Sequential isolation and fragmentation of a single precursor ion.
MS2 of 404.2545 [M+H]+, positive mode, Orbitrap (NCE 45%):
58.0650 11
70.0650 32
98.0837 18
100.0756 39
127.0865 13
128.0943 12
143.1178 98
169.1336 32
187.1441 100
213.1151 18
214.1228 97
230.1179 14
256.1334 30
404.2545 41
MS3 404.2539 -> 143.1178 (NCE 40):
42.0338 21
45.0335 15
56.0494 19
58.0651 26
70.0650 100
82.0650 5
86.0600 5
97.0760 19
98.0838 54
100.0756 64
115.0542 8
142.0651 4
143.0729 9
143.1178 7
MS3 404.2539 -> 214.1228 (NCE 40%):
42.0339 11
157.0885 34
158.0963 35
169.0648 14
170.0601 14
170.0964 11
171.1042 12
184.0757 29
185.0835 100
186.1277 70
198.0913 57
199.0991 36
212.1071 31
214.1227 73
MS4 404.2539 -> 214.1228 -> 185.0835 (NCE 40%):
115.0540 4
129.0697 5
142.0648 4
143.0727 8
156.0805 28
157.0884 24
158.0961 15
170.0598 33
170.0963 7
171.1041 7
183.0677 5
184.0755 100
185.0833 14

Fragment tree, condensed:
C22H34N3O4+ -(C15H19NO3)-> C7H15N2O+
C22H34N3O4+ -(C8H18N2O3)-> C14H16NO+ -(C2H5)-> C12H11NO+
Formula	C22H33N3O4
Smiles	CCn1c(C)c(C(C)=O)c2cc(OCC(O)CN3CCN(CCO)CC3)ccc21
